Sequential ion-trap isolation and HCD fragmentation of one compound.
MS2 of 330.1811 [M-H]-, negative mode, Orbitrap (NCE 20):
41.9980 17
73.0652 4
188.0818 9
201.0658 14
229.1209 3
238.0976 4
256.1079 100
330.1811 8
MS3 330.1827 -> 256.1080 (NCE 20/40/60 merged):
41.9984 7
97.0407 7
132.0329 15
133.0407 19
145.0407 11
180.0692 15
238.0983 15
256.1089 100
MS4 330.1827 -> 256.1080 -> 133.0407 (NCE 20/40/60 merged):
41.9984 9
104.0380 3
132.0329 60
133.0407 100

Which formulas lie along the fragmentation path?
C18H24N3O3- -(C4H10O)-> C14H14N3O2- -(C7H9NO)-> C7H5N2O-
FORMULA: C18H25N3O3
SMILES: CC(C)(C)OC(=O)N1CC(Nc2ccccc2NC(=O)C2CC2)C1
